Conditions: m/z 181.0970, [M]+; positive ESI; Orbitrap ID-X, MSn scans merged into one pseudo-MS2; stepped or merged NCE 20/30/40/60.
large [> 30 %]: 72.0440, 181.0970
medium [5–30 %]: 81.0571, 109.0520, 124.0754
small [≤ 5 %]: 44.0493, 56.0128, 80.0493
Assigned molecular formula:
C9H13N2O2+
What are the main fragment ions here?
109.0520 C6H7NO+, 81.0571 C5H7N+, 80.0493 C5H6N+, 72.0440 C3H6NO+
What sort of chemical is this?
Methylpyridines
Functional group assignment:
carbamate, pyridine
Putative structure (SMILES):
c1c(OC(=O)N(C)C)ccc[n+]1C
Name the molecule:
pyridostigmine
